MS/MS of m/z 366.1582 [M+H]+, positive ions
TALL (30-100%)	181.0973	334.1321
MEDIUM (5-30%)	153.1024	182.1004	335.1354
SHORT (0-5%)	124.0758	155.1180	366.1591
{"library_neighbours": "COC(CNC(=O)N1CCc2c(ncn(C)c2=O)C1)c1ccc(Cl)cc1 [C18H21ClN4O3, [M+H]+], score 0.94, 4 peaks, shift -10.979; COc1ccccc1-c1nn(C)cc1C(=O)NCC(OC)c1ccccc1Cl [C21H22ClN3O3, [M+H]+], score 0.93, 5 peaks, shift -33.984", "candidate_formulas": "C18H24ClN3O3 (+0.8 ppm), C12H27F3N3O2PS (-1.2 ppm), C14H25F2N5S2 (-2.8 ppm), C16H28FNO3S2 (+4.0 ppm), C11H26F3N5OS2 (-5.9 ppm); 71 CHNOPSFCl formulas within 10 ppm", "formula": "C18H24ClN3O3", "precursor_ion": "C18H25ClN3O3+", "fragments": "334.1321 C17H21ClN3O2+; 181.0973 C9H13N2O2+; 153.1024 C8H13N2O+", "smiles": "C(NC(=O)N1CCCC2C(=O)N(C)CC21)C(OC)c1ccc(Cl)cc1", "instrument": "Bruker timsTOF Pro 2", "collision_energy": "20 eV", "ccs": "192.6"}
